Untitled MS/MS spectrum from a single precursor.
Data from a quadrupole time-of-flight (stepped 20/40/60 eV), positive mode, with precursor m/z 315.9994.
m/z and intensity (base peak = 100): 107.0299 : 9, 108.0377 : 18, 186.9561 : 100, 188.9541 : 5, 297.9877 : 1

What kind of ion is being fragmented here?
[M+H]+
Assigned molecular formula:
C12H11BrFNO3
Identify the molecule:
1-{[(2-bromo-4-fluorophenyl)methyl]carbamoyl}cyclopropane-1-carboxylic acid
Structure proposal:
O=C(O)C1(C(=O)NCc2ccc(F)cc2Br)CC1
